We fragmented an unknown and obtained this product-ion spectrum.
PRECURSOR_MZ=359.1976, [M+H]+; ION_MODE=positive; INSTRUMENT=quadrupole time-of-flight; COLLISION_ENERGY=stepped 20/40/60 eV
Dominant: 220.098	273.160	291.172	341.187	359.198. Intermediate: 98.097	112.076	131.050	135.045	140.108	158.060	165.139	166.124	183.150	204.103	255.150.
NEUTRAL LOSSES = H2O (water) to 341.187
FORMULA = C20H26N2O4
RDBE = 9
GROUPS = carboxylic acid; amide; benzene ring; piperazine
SMILES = CC1(C)CN(C(=O)C2CC2)CCN1C(=O)CCc1ccc(C(=O)O)cc1
NAME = 4-[3-(4-cyclopropanecarbonyl-2,2-dimethylpiperazin-1-yl)-3-oxopropyl]benzoic acid
